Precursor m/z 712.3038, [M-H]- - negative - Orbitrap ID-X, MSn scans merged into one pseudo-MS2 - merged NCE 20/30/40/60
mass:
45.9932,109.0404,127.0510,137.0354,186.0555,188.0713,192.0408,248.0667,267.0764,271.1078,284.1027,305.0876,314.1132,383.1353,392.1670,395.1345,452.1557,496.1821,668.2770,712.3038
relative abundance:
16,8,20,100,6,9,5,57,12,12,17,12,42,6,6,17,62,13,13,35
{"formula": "C32H43N9O10", "precursor_ion": "C32H42N9O10-", "fragments": "284.1027 C15H14N3O3-, 248.0667 C11H10N3O4-, 137.0354 C6H5N2O2-, 127.0510 C5H7N2O2-, 45.9932 NO2-", "name": "RETF", "smiles": "O=C(Nc1ccc([N+](=O)[O-])cc1)C(Cc1ccccc1)NC(=O)C(NC(=O)C(CCC(=O)O)NC(=O)C(CCCN=C(N)N)NC(C)=O)C(C)O"}
